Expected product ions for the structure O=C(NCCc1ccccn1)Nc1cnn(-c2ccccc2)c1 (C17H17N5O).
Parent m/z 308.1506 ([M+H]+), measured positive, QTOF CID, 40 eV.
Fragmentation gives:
strong (>30%): 106.0655 [C7H8N+]
medium (5-30%): 149.0713 [C8H9N2O+] 186.0666 [C10H8N3O+] 94.0654 [C6H8N+] 78.0338 [C5H4N+] 123.0922 [C7H11N2+]
weak (<5%): 160.0871 [C9H10N3+] 143.0609 [C9H7N2+] 158.0701 [C9H8N3+] 104.0498 [C7H6N+]
Ion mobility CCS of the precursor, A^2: 179.2
